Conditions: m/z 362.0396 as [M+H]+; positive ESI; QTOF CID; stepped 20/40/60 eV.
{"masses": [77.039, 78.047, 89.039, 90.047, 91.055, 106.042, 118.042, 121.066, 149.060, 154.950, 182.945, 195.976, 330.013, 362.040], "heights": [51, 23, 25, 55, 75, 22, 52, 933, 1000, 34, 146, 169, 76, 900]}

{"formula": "C17H16BrNO3", "fragments": "330.013 C16H13BrNO2+; 195.976 C8H7BrN+; 182.945 C7H4BrO+; 149.060 C9H9O2+; 121.066 C8H9O+", "diagnostic_ions": "91.055 = benzyl/tropylium; 77.039 = phenyl", "smiles": "COC(=O)c1ccc(CN(C)C(=O)c2ccccc2Br)cc1", "name": "methyl 4-{[1-(2-bromophenyl)-N-methylformamido]methyl}benzoate"}
